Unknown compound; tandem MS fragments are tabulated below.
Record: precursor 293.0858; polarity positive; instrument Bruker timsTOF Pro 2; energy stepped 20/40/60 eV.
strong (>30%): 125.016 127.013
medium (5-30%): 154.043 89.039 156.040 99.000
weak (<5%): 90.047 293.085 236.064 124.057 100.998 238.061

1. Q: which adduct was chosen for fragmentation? [M+H]+
2. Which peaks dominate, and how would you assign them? 124.057 C7H7FN+, 90.047 C7H6+, 89.039 C7H5+
3. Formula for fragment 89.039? C7H5+
4. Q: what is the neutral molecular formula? C15H14ClFN2O
5. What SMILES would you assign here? O=C(CNCc1ccccc1Cl)Nc1cccc(F)c1
